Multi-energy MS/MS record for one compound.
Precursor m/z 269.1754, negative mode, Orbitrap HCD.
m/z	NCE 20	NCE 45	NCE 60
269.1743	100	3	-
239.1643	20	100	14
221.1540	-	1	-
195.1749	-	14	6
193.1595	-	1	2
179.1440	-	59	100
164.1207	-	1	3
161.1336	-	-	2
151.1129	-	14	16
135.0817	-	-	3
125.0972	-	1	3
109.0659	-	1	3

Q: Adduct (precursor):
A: [M-H]-
Q: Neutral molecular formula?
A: C15H26O4
Q: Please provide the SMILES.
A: CC1CCC2C(C)(C)CC(C)(CO)C2(O)C1C(=O)O
